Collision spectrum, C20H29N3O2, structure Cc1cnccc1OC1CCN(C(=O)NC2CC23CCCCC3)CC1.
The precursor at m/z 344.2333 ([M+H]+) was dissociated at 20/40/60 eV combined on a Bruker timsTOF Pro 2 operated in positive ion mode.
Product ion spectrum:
67.055 0.04 C5H7+; 84.081 0.56 C5H10N+; 110.061 1.00 C6H8NO+; 139.087 0.02 C7H11N2O+; 235.181 0.39 C14H23N2O+; 344.234 0.08 C20H30N3O2+
CCS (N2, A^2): 196.0
